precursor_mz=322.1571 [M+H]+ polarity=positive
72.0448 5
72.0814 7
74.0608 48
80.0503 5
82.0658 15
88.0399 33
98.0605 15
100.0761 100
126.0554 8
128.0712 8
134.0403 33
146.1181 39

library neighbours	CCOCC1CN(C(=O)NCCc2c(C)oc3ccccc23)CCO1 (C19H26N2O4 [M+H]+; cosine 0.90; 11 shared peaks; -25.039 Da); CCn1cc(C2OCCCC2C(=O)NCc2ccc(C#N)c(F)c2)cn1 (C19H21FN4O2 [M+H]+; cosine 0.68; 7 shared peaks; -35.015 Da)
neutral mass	321.1489
formula	C16H20FN3O3
fragments	146.1181 C7H16NO2+, 100.0761 C5H10NO+, 74.0608 C3H8NO+
diagnostic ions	100.0761 = methylene-morpholinium
smiles	CCOCC1CN(C(=O)NCc2ccc(C#N)c(F)c2)CCO1
name	N-[(4-cyano-3-fluorophenyl)methyl]-2-(ethoxymethyl)morpholine-4-carboxamide
instrument	Bruker timsTOF Pro 2
collision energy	40 eV
ccs	177.0
